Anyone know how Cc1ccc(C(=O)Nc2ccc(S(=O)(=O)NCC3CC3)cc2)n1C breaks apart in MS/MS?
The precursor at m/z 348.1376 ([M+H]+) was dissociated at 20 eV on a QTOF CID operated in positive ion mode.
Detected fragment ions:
intense (30-100%) | 96.082 [C6H10N+]	122.061 [C7H8NO+]	348.138 [C17H22N3O3S+]
moderate (5-30%) | 213.103 [C13H13N2O+]	277.066 [C13H13N2O3S+]	294.091 [C13H16N3O3S+]
Collision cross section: 193.3
